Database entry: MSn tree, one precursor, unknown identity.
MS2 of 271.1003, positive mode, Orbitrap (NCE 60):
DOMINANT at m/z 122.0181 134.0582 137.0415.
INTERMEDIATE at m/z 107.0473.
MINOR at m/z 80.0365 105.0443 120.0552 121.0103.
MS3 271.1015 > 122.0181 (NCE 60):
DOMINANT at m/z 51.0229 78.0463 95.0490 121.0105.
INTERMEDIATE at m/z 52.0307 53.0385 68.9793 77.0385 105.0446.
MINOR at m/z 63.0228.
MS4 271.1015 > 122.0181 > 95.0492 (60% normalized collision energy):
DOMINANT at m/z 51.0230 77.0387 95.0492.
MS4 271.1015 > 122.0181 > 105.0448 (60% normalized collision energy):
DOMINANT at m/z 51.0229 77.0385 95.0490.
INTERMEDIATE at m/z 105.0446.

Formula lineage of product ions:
C14H15N4S+ -(C7H9N4)-> C7H6S+
What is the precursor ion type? [M+H]+
Candidate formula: C14H14N4S
Report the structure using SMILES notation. n1cc(NCc2ccc(SC)cc2)cc2cn[nH]c12
